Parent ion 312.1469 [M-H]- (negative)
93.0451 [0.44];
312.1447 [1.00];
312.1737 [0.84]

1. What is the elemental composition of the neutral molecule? C16H19N5O2
2. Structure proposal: Cc1cc(C(=O)NCc2cccc(N3CCOCC3)n2)cnn1
3. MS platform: Orbitrap ID-X
4. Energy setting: 20% (normalized)
